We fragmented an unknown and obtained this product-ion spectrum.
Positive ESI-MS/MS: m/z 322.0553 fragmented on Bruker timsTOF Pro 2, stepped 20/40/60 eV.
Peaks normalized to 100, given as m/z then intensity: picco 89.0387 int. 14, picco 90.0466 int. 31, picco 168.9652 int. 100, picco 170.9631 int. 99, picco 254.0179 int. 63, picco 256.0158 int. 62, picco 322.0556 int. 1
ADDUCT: [M+H]+
NEUTRAL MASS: 321.0477
PRECURSOR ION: C14H17BrN3O+
FRAGMENTS: 254.0179 C11H13BrNO+, 168.9652 C7H6Br+, 90.0466 C7H6+, 89.0387 C7H5+
FORMULA: C14H16BrN3O
RDBE: 8
GROUPS: amide, benzene ring, imidazole, aryl bromide
SMILES: c1(Br)ccccc1CN(CCn1ccnc1)C(C)=O
